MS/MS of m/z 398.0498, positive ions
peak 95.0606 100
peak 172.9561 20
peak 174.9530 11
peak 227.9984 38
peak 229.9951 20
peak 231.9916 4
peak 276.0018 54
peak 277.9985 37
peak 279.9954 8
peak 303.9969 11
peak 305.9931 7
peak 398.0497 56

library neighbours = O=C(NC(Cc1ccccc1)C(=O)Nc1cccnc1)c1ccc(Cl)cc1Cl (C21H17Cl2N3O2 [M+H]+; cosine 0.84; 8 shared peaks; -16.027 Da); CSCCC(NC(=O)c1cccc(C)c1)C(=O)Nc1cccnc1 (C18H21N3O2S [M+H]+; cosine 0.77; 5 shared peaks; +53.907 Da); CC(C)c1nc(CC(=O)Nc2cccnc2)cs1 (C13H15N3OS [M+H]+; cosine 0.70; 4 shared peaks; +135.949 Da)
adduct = [M+H]+
formula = C17H17Cl2N3O2S
fragments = 303.9969 C12H12Cl2NO2S+, 276.0018 C11H12Cl2NOS+, 227.9984 C10H8Cl2NO+, 172.9561 C7H3Cl2O+, 95.0606 C5H7N2+
smiles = CSCCC(NC(=O)c1ccc(Cl)cc1Cl)C(=O)Nc1cccnc1
name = 2-[(2,4-dichlorophenyl)formamido]-4-(methylsulfanyl)-N-(pyridin-3-yl)butanamide
instrument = Bruker timsTOF Pro 2
collision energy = 20 eV
ccs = 197.8
